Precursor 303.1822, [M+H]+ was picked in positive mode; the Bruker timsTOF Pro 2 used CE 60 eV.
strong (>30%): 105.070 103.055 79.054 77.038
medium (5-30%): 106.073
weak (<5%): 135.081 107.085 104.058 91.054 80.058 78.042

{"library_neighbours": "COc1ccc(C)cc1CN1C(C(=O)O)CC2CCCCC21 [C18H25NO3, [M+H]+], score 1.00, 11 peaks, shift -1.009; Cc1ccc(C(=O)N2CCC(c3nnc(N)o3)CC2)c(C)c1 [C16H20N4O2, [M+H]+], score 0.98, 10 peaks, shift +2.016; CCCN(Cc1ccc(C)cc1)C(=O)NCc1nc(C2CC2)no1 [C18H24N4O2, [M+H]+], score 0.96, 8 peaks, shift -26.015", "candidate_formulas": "C16H22N4O2 (+2.1 ppm), C11H23ClN8 (+5.0 ppm), C15H26O6 (+6.6 ppm); 16 CHNOPSFCl formulas within 10 ppm", "formula": "C16H22N4O2", "diagnostic_ions": "91.054 = benzyl/tropylium, 77.038 = phenyl", "smiles": "n1cnc(C2OCCC2CNCc2cc(C)ccc2OC)[nH]1"}
